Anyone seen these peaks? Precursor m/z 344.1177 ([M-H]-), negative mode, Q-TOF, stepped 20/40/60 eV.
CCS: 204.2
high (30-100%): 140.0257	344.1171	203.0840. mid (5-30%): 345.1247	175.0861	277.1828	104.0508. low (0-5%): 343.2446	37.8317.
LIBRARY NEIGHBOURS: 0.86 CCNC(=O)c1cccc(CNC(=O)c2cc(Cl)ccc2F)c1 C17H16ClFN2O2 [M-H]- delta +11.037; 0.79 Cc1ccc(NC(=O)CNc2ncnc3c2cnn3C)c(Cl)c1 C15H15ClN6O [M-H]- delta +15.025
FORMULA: C18H20ClN3O2
SMILES: Cc1ccc(NC(=O)CNC(=O)c2ccc(C(C)C)cn2)c(Cl)c1
